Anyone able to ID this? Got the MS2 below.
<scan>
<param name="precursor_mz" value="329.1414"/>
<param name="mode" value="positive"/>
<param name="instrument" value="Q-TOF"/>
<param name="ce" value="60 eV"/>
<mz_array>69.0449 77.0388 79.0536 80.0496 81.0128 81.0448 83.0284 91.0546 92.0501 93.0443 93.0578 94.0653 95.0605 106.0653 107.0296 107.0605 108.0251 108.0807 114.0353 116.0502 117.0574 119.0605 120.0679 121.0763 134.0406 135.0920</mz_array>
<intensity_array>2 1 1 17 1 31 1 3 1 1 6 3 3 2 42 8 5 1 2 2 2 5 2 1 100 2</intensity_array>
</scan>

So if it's [M+H]+, the molecule itself is 329.1414 - 1.0073 = 328.1341 Da.
Taking C17H17FN4O2 from the 51 candidates at 10 ppm (+1.7 ppm error, RDBE 11).
Observed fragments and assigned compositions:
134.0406 C8H5FN+, loss of C9H13N3O2
119.0605 C7H7N2+, loss of C10H11FN2O2
107.0605 C6H7N2+, loss of C11H11FN2O2
107.0296 C7H4F+, loss of C10H14N4O2
81.0448 C4H5N2+, loss of C13H13FN2O2
80.0496 C5H6N+, loss of C12H12FN3O2
Candidate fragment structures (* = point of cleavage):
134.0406 *Cc1ccc(C#N)c(F)c1
107.0296 *Cc1ccc(*)c(F)c1
81.0448 *C(*)c1cn[nH]c1
Structure: N#Cc1ccc(CNC(=O)C2CCCOC2c2cn[nH]c2)cc1F (C17H17FN4O2).
